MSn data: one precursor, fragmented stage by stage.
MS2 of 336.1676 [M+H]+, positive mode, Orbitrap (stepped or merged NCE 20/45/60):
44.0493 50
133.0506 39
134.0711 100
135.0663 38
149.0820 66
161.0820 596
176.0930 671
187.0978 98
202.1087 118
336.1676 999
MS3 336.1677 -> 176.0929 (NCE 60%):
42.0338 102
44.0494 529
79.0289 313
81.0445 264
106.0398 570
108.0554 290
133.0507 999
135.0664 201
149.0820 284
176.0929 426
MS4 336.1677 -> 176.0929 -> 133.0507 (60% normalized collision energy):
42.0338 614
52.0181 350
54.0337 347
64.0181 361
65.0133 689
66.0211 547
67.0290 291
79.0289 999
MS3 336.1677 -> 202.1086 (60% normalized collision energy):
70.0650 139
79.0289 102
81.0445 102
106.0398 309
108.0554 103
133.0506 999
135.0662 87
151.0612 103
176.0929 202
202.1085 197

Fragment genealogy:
C16H18N9+ -(C8H8N4)-> C8H10N5+ -(C2H5N)-> C6H5N4+
C16H18N9+ -(C6H6N4)-> C10H12N5+
FORMULA: C16H17N9
SMILES: Cn1cnc2c(N3CCN(c4ccn5nccc5n4)CC3)ncnc21
